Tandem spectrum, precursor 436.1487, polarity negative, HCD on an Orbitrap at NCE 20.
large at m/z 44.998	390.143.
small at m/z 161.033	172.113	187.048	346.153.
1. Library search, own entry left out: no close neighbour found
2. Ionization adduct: [M+HCOO]-
3. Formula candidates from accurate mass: C14H22FN5O7 (+0.4 ppm), C20H20F3N3O2 (-0.7 ppm), C10H27ClN7O5P (+1.3 ppm), C15H23F6N3S (-3.0 ppm); 55 CHNOPSFCl formulas within 5 ppm
4. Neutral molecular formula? C20H20F3N3O2
5. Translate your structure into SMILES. C(C)C(C(=O)N1CCN(c2ccnc(C(F)(F)F)c2)C(=O)C1)c1ccccc1
